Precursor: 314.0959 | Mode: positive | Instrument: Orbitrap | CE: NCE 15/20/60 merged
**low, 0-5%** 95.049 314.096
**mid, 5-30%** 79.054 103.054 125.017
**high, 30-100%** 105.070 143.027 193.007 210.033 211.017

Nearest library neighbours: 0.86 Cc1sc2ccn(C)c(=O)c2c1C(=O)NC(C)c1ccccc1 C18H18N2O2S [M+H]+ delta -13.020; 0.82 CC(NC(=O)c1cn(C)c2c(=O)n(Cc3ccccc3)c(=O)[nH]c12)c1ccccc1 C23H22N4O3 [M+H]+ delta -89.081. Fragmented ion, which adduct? [M+H]+. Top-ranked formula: C16H15N3O2S. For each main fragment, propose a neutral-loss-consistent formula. 210.033 C8H8N3O2S+; 193.007 C8H5N2O2S+; 105.070 C8H9+. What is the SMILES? Cc1csc2ncc(C(=O)NC(C)c3ccccc3)c(=O)n12.
